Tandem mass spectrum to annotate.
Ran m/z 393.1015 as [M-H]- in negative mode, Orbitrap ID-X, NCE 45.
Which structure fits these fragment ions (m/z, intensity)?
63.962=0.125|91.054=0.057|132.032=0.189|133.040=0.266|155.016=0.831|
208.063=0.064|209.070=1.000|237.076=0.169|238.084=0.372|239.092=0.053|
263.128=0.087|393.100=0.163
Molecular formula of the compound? C20H18N4O3S
Canonical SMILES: Cc1ccc(S(=O)(=O)c2c(Nc3ccccc3)[nH]n3c(=O)cc(C)nc23)cc1
